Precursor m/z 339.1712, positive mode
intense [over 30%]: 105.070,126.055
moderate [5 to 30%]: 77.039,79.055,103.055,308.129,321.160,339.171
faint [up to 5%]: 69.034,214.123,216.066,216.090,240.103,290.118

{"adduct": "[M+H]+", "neutral_mass": "338.1630", "formula": "C20H22N2O3", "fragments": "321.160 C20H21N2O2+; 126.055 C6H8NO2+; 105.070 C8H9+; 79.055 C6H7+; 77.039 C6H5+", "diagnostic_ions": "77.039 = phenyl", "smiles": "CNC(=O)C1(C(=O)Nc2cccc(OCc3cccc(C)c3)c2)CC1", "instrument": "Bruker timsTOF Pro 2", "collision_energy": "20/40/60 eV combined", "ccs": "187.3"}
